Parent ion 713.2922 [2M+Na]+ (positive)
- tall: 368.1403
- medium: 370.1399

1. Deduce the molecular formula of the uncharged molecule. C18H23N3O2S
2. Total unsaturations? 9
3. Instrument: Bruker timsTOF Pro 2
4. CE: 20 eV
5. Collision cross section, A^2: 270.8
